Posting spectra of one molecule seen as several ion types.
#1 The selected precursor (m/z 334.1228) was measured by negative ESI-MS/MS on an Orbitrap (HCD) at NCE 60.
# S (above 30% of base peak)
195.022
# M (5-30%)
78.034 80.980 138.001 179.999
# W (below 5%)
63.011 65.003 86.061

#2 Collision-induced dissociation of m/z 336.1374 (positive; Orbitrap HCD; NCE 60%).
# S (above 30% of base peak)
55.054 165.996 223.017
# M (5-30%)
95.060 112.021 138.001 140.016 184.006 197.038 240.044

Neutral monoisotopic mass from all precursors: 335.1301 from 334.1228 as [M-H]-, 335.1301 from 336.1374 as [M+H]+.
Q: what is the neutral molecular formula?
C16H21N3O3S
Peak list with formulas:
from the [M+H]+ precursor, 240.044 C9H10N3O3S+, 223.017 C9H7N2O3S+, 197.038 C8H9N2O2S+, 165.996 C7H4NO2S+, 55.054 C4H7+
Annotated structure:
Cn1c(=O)c2cc(C(=O)NC3CCCCCC3)sc2n(C)c1=O
